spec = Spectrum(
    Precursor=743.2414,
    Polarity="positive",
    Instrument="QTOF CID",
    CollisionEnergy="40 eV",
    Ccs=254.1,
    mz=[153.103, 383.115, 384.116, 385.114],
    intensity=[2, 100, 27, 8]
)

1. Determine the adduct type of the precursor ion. [2M+Na]+
2. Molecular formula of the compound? C17H20N4O3S
3. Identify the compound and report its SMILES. CCc1nn(C)c(OC)c1CNC(=O)c1nc(-c2ccco2)sc1C
